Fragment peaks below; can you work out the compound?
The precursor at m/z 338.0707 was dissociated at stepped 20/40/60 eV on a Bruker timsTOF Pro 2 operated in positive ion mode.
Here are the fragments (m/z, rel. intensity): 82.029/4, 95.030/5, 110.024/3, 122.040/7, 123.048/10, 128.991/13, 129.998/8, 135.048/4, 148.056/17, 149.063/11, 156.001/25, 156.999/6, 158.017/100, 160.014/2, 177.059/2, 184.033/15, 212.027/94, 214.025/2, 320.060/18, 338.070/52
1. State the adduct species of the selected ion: [M+H]+
2. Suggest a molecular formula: C15H13ClFN3O3
3. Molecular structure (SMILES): N(C(=O)c1cc(C)no1)C1CCN(c2ccc(F)c(Cl)c2)C1=O
4. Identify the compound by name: N-[1-(3-chloro-4-fluorophenyl)-2-oxopyrrolidin-3-yl]-3-methyl-1,2-oxazole-5-carboxamide
